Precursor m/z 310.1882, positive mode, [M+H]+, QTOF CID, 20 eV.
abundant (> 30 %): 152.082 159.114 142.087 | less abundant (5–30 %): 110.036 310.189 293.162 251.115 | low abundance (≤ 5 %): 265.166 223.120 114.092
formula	C14H23N5O3
groups	amide; urea; pyrazole
smiles	CC(C)n1nccc1NC(=O)NCC1(C(N)=O)CCOCC1
